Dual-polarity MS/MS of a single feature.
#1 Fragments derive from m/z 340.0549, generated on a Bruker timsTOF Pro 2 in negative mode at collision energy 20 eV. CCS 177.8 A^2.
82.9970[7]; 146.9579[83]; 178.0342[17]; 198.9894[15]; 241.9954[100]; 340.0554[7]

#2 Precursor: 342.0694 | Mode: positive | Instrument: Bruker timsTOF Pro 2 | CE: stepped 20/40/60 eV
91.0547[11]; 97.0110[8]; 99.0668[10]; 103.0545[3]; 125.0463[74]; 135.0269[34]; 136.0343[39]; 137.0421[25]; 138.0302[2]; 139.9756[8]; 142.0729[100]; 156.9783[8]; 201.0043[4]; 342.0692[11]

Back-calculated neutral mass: 341.0622 from 340.0549 as [M-H]-; 341.0621 from 342.0694 as [M+H]+.
Top-ranked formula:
C12H15N5O3S2
Which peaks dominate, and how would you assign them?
from the [M+H]+ precursor, 142.0729 C4H8N5O+; 137.0421 C8H9S+; 136.0343 C8H8S+; 135.0269 C8H7S+; 125.0463 C4H5N4O+
SMILES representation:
c12sccc1C(NC(=O)Nc1cn(C)nn1)CC(C)S2(=O)=O
